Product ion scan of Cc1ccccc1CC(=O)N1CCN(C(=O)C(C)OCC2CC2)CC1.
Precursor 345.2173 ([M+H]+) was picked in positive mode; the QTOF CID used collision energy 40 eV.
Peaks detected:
+ below 5% at m/z 118.077, 129.070.
++ 5-30% at m/z 85.076 [C4H9N2+], 113.108 [C6H13N2+], 116.070 [C5H10NO2+], 117.069 [C9H9+], 131.086, 141.102 [C7H13N2O+], 144.094.
+++ above 30% of base peak at m/z 87.092 [C4H11N2+], 105.070 [C8H9+], 159.114 [C7H15N2O2+].
CCS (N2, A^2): 186.7
